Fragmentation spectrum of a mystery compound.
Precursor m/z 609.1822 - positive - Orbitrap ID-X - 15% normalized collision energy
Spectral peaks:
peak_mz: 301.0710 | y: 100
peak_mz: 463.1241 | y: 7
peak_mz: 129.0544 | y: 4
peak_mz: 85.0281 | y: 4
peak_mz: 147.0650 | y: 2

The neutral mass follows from [M+H]+ as 609.1822 - 1.0073 = 608.1749 Da.
Accurate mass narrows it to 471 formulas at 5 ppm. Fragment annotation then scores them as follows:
C29H36O10S2 -0.1 ppm, 100%
C26H32ClF3N2O9 +0.1 ppm, 100%
C21H32N6O13S +0.2 ppm, 100%
C28H32O15 +1.3 ppm, 100%
Rather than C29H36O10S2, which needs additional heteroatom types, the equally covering C28H32O15 is selected (+1.3 ppm, RDBE 13).
Formulas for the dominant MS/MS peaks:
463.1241 C22H23O11+, loss of an anhydro-deoxyhexose (C6H10O4)
301.0710 C16H13O6+, loss of C12H20O9
129.0544 C6H9O3+, loss of C22H24O12
85.0281 C4H5O2+, loss of C24H28O13
Structural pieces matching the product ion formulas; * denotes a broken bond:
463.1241 *Oc1cc(O)c2c(=O)c(OC3OC(CO)C(O)C(O)C3O)c(-c3ccc(OC)cc3)oc2c1
301.0710 *Oc1cc(O)c2c(=O)c(O*)c(-c3ccc(OC)cc3)oc2c1
85.0281 *C(C)C(O)C(*)O
Class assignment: Flavonoid glycosides
The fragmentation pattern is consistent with C1(O)C(O)C(C)OC(Oc2cc(O)c3c(=O)c(OC4OC(CO)C(O)C(O)C4O)c(-c4ccc(OC)cc4)oc3c2)C1O, formula C28H32O15.
